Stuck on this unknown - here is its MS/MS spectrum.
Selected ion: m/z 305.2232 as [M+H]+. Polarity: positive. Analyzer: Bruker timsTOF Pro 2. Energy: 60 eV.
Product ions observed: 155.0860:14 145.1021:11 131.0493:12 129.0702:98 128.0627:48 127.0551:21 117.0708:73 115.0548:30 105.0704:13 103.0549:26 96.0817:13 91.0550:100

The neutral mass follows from [M+H]+ as 305.2232 - 1.0073 = 304.2159 Da.
Formula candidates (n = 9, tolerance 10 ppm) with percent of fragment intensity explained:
C11H28N8S +0.5 ppm, 3%
C18H28N2O2 +2.8 ppm, 92%
C13H29ClN6 +5.6 ppm, 3%
C11H25FN8O +7.8 ppm, 16%
C13H26F2N6 -9.1 ppm, 40%
best_formula=C18H28N2O2 ppm_error=+2.8 rdbe=6
So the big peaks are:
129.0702 C10H9+, loss of C8H20N2O2
128.0627 C10H8+, loss of C8H21N2O2
117.0708 C9H9+, loss of C9H20N2O2
115.0548 C9H7+, loss of C9H22N2O2
91.0550 C7H7+, loss of C11H22N2O2; benzyl/tropylium
The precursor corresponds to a C18H28N2O2 species with structure c1(CC2(CO)CCCN(CCC(=O)NCC)C2)ccccc1.
